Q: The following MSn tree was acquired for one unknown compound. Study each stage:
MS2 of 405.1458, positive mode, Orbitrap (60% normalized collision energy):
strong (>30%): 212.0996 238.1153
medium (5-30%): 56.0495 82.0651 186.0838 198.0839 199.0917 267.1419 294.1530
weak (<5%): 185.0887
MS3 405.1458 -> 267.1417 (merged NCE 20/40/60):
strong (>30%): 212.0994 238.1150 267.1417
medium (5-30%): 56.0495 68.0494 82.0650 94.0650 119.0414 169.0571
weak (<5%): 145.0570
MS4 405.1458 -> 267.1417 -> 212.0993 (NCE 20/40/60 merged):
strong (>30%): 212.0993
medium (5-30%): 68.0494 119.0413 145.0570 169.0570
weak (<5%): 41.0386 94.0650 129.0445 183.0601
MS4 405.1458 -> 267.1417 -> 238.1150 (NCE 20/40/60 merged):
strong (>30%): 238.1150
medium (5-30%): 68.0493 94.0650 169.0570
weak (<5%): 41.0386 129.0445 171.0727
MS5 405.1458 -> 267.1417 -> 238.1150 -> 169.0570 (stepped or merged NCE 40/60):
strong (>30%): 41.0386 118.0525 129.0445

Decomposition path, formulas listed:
C16H18F5N6O+ -(C3HF3N2O)-> C13H17F2N4+ -(C3H5N)-> C10H12F2N3+
C16H18F5N6O+ -(C3HF3N2O)-> C13H17F2N4+ -(CH3N)-> C12H14F2N3+ -(C4H7N)-> C8H7F2N2+
Which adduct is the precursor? [M+H]+
Which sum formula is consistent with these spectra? C16H17F5N6O
Identify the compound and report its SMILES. FC(F)c1cc(N2CCN(Cc3nnc(C(F)(F)F)o3)CC2)nc(C2CC2)n1
